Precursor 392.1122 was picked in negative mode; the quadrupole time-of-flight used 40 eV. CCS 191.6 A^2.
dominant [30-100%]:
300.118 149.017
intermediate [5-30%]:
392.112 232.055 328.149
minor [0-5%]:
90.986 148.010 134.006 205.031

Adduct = [M-H]-
Neutral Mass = 393.1181
Precursor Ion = C18H22N3O3S2-
Fragments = 328.149 C18H22N3OS-; 300.118 C16H18N3OS-; 232.055 C11H10N3OS-; 149.017 C7H5N2S-; 90.986 C2H3O2S-
Neutral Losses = O2S (sulfur dioxide) to 328.149
Formula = C18H23N3O3S2
Rdbe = 9
Groups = amide; tertiary amine; benzene ring; thiazole
Smiles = O=C(CN1CCS(=O)(=O)C2(CCCCC2)C1)Nc1nc2ccccc2s1
Name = N-(1,3-benzothiazol-2-yl)-2-{1,1-dioxo-1lambda6-thia-4-azaspiro[5.5]undecan-4-yl}acetamide
